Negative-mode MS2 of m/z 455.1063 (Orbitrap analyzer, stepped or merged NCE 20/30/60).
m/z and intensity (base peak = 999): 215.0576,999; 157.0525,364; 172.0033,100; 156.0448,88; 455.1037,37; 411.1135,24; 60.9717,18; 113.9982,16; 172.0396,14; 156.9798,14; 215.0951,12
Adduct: [M-H]-
Neutral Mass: 456.1135
Formula: C21H21ClN6O2S
Smiles: c1(-c2ccc(Cn3c(CCCC)nc(Cl)c3C(=O)OC)s2)ccccc1-c1nn[nH]n1
